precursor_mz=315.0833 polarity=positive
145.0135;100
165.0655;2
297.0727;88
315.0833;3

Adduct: [M+H]+
Candidate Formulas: C13H18N2O3S2 (+0.4 ppm), C9H14F3N4O3P (+1.5 ppm), C12H14N2O8 (+3.2 ppm), C10H16F2N2O5S (+3.9 ppm); 33 CHNOPSFCl formulas within 5 ppm
Formula: C13H18N2O3S2
Fragments: 297.0727 C13H17N2O2S2+, 145.0135 C6H9S2+
Smiles: C(=O)(NCC1(O)CSCCSC1)c1cccn(C)c1=O
Instrument: Orbitrap ID-X
Collision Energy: 15% (normalized)
